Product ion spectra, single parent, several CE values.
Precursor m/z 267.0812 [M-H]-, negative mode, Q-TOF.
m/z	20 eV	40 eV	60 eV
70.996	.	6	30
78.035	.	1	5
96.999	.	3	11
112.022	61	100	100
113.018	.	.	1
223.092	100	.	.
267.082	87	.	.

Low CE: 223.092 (C11H15N2OS-) most intense. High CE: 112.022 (C5H6NS-) most intense.
Peak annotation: 223.092 C11H15N2OS-; 112.022 C5H6NS-; 96.999 C4H3NS-. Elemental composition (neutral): C12H16N2O3S. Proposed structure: Cc1nc(C(=O)N2CCCC(C(=O)O)C2)c(C)s1.
